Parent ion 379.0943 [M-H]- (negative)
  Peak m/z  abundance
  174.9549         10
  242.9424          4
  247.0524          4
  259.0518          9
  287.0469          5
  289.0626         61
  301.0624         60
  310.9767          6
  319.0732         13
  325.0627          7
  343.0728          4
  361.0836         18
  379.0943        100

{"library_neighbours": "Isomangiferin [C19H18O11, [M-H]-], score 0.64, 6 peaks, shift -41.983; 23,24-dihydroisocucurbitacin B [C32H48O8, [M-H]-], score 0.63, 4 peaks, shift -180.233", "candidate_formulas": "C21H20N2OS2 (-0.3 ppm), C14H22Cl2N4O4 (-0.6 ppm), C19H21ClO6 (-2.9 ppm), C16H20F3O5P (+4.0 ppm), C13H24F3O5PS (-4.8 ppm); 84 CHNOPSFCl formulas within 5 ppm", "formula": "C19H21ClO6", "precursor_ion": "C19H20ClO6-", "rdbe": "9", "groups": "phenol; alcohol; benzene ring; aryl chloride", "smiles": "OCC1OC(c2ccc(Cl)c(Cc3ccc(O)cc3)c2)C(O)C(O)C1O", "instrument": "Orbitrap ID-X", "collision_energy": "NCE 20%"}
